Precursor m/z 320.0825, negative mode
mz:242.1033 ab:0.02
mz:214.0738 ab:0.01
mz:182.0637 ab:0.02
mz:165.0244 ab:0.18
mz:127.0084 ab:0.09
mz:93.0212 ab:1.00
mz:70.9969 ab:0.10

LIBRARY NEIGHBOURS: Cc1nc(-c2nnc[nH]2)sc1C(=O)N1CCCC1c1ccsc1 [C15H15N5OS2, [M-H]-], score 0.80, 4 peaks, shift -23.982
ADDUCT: [M-H]-
FORMULA: C13H15N5O3S
SMILES: Cc1nc(-c2nnc[nH]2)sc1C(=O)N1CCCCC1C(=O)O
INSTRUMENT: Bruker timsTOF Pro 2
COLLISION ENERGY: 40 eV
CCS: 175.5
